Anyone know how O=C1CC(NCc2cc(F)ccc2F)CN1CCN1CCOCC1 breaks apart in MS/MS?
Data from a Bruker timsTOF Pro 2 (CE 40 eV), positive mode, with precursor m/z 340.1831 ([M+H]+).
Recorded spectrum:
s 30-100%: 110.0609 253.1159 [C13H15F2N2O+]. m 5-30%: 82.0663 [C5H8N+] 127.0364 [C7H5F2+] 168.0628 [C9H8F2N+] 194.0786 [C11H10F2N+] 211.1050 [C11H13F2N2+]. w 0-5%: 100.0765 [C5H10NO+].
CCS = 176.4
